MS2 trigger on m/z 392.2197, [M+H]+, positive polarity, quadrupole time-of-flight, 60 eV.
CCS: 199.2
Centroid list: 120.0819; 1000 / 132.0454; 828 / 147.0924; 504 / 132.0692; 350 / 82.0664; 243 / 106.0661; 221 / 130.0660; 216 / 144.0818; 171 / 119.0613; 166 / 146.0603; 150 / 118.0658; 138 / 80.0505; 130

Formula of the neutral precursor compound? C21H25N7O. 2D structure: O=C(C1CCN(c2ccc3nnnn3n2)CC1)N1CCCCCc2ccccc21.
